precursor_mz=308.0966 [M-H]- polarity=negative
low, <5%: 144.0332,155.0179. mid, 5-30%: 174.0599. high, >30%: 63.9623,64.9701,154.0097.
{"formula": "C15H19NO4S", "fragments": "174.0599 C7H12NO2S-, 155.0179 C7H7O2S-, 154.0097 C7H6O2S-, 64.9701 HO2S-, 63.9623 O2S-", "smiles": "CC1=CC(C)CN(S(=O)(=O)c2ccc(C(=O)O)c(C)c2)C1", "instrument": "Orbitrap ID-X", "collision_energy": "NCE 60%"}
